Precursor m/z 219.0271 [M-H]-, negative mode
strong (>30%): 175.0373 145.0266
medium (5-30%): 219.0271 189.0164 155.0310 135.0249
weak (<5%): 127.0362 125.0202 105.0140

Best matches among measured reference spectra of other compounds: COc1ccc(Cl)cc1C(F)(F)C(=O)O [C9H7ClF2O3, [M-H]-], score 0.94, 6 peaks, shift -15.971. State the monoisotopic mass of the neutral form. 220.0347. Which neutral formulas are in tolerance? C7H4N6O3 (-0.5 ppm), C9H7F3O3 (-1.6 ppm), C7H12N2O2S2 (+1.6 ppm); 8 CHNOPSFCl formulas within 5 ppm. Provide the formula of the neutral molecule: C9H7F3O3. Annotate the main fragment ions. 189.0164 C8H4F3O2-, 175.0373 C8H6F3O-, 155.0310 C8H5F2O-, 145.0266 C7H4F3-, 135.0249 C8H4FO-. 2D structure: COc1cc(C(F)(F)F)ccc1C(=O)O. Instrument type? Orbitrap ID-X. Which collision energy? stepped or merged NCE 15/20/60.
